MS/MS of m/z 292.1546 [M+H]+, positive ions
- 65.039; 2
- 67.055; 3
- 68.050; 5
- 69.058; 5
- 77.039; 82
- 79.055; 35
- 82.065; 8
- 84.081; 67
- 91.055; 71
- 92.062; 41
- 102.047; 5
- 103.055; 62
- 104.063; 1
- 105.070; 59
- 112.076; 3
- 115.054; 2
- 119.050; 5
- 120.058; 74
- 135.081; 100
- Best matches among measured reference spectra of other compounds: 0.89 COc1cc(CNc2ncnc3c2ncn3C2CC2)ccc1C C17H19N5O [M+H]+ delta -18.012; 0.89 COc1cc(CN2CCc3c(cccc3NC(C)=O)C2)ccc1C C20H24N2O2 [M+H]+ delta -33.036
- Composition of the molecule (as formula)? C16H21NO4
- Molecular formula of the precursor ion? C16H22NO4+
- Identify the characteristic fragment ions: 91.055 = benzyl/tropylium; 77.039 = phenyl
- In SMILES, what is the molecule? COc1cc(CC(=O)N2CCC(C)(C(=O)O)C2)ccc1C
- Instrument: Bruker timsTOF Pro 2
- CE: 60 eV
- Collision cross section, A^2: 171.1
